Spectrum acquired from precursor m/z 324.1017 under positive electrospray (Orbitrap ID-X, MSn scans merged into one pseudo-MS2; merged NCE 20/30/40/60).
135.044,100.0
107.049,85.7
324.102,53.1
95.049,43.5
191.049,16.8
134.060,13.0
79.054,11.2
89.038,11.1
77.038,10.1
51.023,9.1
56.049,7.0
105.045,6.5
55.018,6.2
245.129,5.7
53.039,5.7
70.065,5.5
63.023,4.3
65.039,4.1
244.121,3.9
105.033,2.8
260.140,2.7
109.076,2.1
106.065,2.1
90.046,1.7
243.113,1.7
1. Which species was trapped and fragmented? [M+H]+
2. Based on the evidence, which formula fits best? C14H17N3O4S
3. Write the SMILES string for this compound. CCn1cc(S(=O)(=O)NCc2ccc(C(=O)O)cc2)nc1C
